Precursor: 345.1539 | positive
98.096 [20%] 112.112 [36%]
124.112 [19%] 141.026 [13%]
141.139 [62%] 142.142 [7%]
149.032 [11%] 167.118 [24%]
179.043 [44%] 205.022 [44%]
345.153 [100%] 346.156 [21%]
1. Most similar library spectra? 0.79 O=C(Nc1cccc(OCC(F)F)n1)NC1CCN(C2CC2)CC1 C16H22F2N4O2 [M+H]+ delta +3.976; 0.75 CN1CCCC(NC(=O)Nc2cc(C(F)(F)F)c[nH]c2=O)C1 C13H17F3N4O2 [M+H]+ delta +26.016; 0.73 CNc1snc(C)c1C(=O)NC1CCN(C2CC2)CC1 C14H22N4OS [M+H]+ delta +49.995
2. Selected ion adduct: [M+H]+
3. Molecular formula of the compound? C15H19F3N4O2
4. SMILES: CN1CCC2(CC1)CCN2C(=O)Nc1cc(C(F)(F)F)c[nH]c1=O
5. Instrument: Bruker timsTOF Pro 2
6. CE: stepped 20/40/60 eV
7. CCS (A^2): 178.9
